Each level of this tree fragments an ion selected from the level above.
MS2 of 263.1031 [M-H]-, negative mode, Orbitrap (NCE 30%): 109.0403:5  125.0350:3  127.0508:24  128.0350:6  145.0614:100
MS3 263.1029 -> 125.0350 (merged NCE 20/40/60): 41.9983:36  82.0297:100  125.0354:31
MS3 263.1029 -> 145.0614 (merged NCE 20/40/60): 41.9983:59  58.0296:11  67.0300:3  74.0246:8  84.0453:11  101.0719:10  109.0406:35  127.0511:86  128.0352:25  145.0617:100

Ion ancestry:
C13H15N2O4- -(C8H10O2)-> C5H5N2O2-
C13H15N2O4- -(C8H6O)-> C5H9N2O3-
What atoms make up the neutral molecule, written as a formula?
C13H16N2O4
What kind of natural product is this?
Amino acids and Peptides > Small peptides
2D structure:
C(N)(=O)CCC(NC(=O)Cc1ccccc1)C(=O)O
Identify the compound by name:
Phenylacetylglutamine
Most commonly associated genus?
Homo
